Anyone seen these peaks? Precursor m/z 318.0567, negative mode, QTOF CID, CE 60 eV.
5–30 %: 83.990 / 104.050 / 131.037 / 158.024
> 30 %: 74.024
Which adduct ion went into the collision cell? [M-H]-. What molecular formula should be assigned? C14H13N3O4S. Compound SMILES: O=C(O)CNC(=O)Cc1ccc(NC(=O)c2cscn2)cc1.
